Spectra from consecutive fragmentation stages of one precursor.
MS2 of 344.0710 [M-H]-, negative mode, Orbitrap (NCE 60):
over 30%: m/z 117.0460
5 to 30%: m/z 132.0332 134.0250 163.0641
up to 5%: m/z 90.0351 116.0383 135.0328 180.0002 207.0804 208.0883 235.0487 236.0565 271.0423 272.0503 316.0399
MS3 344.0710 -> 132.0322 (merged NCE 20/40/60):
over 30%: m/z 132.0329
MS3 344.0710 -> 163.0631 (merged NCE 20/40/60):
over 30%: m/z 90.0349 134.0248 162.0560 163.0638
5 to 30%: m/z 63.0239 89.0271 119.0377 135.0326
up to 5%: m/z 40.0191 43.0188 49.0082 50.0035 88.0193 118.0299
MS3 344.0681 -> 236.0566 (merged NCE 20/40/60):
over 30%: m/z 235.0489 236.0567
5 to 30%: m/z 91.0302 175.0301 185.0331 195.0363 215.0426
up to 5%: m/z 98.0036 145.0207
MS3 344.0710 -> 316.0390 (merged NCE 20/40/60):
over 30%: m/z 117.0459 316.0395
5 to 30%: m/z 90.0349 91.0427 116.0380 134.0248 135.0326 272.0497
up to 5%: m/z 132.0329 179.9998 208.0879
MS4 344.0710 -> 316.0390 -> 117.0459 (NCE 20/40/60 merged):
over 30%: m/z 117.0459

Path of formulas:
C16H14N3O4S- -(C7H5N2O2S)-> C9H9NO2-
C16H14N3O4S- -(C2H4)-> C14H10N3O4S- -(C7H5NO4S)-> C7H5N2-
{"formula": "C16H15N3O4S", "smiles": "CCOC(=O)c1ccc(NS(=O)(=O)c2c[nH]c3ncccc23)cc1"}
